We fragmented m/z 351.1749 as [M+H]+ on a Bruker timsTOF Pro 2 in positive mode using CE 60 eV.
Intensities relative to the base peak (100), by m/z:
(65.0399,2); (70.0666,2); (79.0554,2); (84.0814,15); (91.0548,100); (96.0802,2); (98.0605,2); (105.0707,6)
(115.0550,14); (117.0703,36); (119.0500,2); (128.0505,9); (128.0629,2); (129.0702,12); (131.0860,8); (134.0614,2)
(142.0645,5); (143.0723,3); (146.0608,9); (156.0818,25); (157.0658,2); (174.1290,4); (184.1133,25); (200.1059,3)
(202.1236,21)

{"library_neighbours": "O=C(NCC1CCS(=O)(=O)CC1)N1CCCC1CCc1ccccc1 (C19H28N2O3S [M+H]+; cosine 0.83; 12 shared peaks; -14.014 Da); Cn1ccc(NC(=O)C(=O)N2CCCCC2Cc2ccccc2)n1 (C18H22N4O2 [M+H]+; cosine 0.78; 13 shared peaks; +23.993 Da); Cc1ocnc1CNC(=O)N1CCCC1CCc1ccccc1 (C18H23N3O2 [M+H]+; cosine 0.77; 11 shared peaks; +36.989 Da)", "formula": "C18H26N2O3S", "fragments": "156.0818 C11H10N+, 117.0703 C9H9+, 91.0548 C7H7+", "name": "2-benzyl-N-(1,1-dioxo-1lambda6-thian-3-yl)piperidine-1-carboxamide", "smiles": "O=C(NC1CCCS(=O)(=O)C1)N1CCCCC1Cc1ccccc1"}
